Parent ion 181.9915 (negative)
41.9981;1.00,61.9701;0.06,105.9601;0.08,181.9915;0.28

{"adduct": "[M-H]-", "formula": "C7H5NO3S", "fragments": "105.9601 CNO3S-, 61.9701 NOS-, 41.9981 CNO-", "name": "saccharin", "smiles": "O=C1NS(=O)(=O)c2ccccc21", "instrument": "Orbitrap ID-X", "collision_energy": "45% (normalized)"}
